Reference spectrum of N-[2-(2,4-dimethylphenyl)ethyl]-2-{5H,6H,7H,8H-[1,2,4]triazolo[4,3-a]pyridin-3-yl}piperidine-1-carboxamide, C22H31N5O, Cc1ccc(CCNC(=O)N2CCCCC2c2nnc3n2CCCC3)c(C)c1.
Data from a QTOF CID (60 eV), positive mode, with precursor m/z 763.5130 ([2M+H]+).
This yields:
abundant, over 30%:
124.087	382.261	207.161
less abundant, 5 to 30%:
84.081
